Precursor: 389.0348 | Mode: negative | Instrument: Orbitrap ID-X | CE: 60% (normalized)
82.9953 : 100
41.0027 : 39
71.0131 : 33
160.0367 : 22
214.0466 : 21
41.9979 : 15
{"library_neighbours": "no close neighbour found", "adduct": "[M+Cl]-", "candidate_formulas": "C8H16Cl2N10S (-0.9 ppm), C16H13F3N2O2S (+1.2 ppm), C15H24Cl2OS2 (+2.4 ppm), C11H8F2N8O4 (+4.9 ppm); 69 CHNOPSFCl formulas within 5 ppm", "formula": "C16H13F3N2O2S", "fragments": "41.9979 CNO-, 41.0027 C2HO-", "diagnostic_ions": "41.9979 = cyanate", "smiles": "O=C(Nc1ccccc1C(F)(F)F)C1CN(C(=O)c2cccs2)C1"}
